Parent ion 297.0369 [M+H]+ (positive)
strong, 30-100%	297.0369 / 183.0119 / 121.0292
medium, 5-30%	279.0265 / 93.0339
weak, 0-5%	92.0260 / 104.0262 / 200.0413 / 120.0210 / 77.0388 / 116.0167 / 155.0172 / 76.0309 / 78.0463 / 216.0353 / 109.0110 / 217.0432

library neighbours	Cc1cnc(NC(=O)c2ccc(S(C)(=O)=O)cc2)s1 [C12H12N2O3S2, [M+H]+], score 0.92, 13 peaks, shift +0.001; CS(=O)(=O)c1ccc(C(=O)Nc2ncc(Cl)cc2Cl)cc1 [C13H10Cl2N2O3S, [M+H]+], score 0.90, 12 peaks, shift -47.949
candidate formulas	C12H12N2O3S2 (+2.3 ppm), C17H6F2O3 (+3.8 ppm), C14H11Cl2FN2 (+4.4 ppm); 73 CHNOPSFCl formulas within 10 ppm
formula	C12H12N2O3S2
neutral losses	H2O (water) to 279.0265
smiles	Cc1csc(NC(=O)c2ccc(S(C)(=O)=O)cc2)n1
instrument	Bruker timsTOF Pro 2
collision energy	stepped 20/40/60 eV
ccs	172.3
